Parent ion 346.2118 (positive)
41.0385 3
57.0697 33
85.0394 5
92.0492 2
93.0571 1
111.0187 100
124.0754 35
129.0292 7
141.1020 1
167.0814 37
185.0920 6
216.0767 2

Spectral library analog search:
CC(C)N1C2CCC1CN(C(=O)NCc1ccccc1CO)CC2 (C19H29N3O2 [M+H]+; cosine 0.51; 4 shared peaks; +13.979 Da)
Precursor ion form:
[M+H]+
Candidate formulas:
C14H28ClN7O (+0.4 ppm), C17H29F2N3S (-1.5 ppm), C19H27N3O3 (-2.1 ppm); 14 CHNOPSFCl formulas within 5 ppm
Molecular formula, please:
C19H27N3O3
Which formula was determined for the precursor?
C19H28N3O3+
Identify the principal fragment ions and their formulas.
167.0814 C8H11N2O2+; 124.0754 C7H10NO+; 57.0697 C4H9+
Which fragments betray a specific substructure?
57.0697 = butyl cation
Suggested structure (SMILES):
n1c(OCC(C)C)c(C(=O)Nc2cccc(OC)c2)cn1CC(C)C
MS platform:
Orbitrap ID-X
Collision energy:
NCE 60%
